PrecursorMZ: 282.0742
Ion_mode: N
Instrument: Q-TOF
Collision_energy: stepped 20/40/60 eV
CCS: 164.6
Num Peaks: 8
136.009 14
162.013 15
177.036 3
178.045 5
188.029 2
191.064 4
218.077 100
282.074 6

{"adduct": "[M-H]-", "formula": "C12H17N3OS2", "smiles": "N(CC(C)S(C)=O)c1nc(C)nc2scc(C)c12"}
